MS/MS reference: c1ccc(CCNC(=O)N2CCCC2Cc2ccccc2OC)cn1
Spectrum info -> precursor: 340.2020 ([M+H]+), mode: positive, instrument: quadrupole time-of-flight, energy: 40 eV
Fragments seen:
**w, <5%** 143.086 [C11H11+] 160.089 [C9H10N3+]
**m, 5-30%** 175.113 [C12H15O+] 91.055 [C7H7+] 218.119 [C13H16NO2+] 147.081 [C10H11O+] 93.058 [C6H7N+] 93.071 [C7H9+]
**s, >30%** 121.066 [C8H9O+] 149.072 [C8H9N2O+] 106.066 [C7H8N+] 192.139 [C12H18NO+]
Ion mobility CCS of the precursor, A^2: 174.7
